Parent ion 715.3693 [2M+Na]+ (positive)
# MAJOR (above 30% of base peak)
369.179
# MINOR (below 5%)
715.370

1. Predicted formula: C19H26N2O4
2. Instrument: Bruker timsTOF Pro 2
3. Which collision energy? 20 eV
4. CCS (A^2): 276.9
